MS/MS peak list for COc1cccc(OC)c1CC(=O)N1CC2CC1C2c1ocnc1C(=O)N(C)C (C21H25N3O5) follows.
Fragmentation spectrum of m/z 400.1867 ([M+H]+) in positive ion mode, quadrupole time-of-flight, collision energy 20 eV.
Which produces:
# mass	Int.	Annotation
222.125	999	C11H16N3O2+
400.187	447	C21H26N3O5+
177.067	118	C9H9N2O2+
151.076	98	C9H11O2+
179.083	56	C9H11N2O2+
165.103	38	C9H13N2O+
355.129	34	C19H19N2O5+
155.082	22	C7H11N2O2+
193.098	22	C10H13N2O2+
